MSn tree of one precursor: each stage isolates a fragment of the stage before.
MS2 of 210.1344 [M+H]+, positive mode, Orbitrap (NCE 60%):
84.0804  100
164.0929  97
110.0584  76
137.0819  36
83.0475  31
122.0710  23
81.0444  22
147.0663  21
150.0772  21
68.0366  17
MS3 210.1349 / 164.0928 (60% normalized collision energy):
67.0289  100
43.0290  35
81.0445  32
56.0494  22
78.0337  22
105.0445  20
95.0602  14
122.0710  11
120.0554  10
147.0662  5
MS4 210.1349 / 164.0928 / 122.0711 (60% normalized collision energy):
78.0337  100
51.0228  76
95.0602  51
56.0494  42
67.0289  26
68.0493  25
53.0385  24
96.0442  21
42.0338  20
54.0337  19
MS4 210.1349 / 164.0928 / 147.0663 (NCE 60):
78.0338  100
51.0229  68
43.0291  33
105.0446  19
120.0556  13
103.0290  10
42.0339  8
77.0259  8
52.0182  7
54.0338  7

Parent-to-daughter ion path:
C9H16N5O+, minus C2H6O gives C7H10N5+, minus CH2N2 gives C6H8N3+
C9H16N5O+, minus C2H6O gives C7H10N5+, minus H3N gives C7H7N4+
1. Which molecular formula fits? C9H15N5O
2. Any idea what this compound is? minoxidil
3. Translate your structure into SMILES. n1(O)c(N)cc(N2CCCCC2)nc1=N
